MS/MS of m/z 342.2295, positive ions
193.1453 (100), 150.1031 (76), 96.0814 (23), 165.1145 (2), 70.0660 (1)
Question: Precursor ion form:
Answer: [M+H]+
Question: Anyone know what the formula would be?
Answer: C19H27N5O
Question: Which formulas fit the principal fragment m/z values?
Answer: 193.1453 C10H17N4+; 150.1031 C8H12N3+; 96.0814 C6H10N+
Question: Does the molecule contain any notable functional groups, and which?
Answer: amide, tertiary amine, benzene ring, piperidine
Question: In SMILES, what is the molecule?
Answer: CCc1nc(C2CCN(CC(=O)Nc3cccc(C)c3C)CC2)n[nH]1
Question: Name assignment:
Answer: N-(2,3-dimethylphenyl)-2-[4-(5-ethyl-1H-1,2,4-triazol-3-yl)piperidin-1-yl]acetamide
Question: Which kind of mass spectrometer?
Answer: Bruker timsTOF Pro 2
Question: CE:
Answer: 40 eV
Question: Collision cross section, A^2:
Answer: 188.8
